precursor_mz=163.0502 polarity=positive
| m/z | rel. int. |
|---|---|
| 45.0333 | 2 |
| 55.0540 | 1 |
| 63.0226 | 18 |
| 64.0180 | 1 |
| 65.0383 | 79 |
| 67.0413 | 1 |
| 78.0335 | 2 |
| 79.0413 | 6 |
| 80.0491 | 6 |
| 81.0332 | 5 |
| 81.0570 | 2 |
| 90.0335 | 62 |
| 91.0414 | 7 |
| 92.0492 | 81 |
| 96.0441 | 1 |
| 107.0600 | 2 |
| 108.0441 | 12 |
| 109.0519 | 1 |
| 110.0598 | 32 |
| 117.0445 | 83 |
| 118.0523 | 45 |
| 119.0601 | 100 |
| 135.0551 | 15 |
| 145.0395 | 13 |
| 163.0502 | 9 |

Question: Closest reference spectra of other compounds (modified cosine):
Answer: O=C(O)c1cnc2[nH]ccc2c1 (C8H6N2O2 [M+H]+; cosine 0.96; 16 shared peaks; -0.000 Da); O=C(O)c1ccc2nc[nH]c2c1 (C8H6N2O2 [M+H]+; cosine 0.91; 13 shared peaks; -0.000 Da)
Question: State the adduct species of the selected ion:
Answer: [M+H]+
Question: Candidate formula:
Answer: C8H6N2O2
Question: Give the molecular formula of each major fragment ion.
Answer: 145.0395 C8H5N2O+, 135.0551 C7H7N2O+, 119.0601 C7H7N2+, 118.0523 C7H6N2+, 117.0445 C7H5N2+
Question: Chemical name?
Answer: 1H-Pyrrolo[2,3-b]pyridine-3-carboxylic acid
Question: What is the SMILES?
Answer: O=C(O)c1c[nH]c2ncccc12
Question: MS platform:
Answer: Orbitrap ID-X
Question: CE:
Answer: NCE 60%
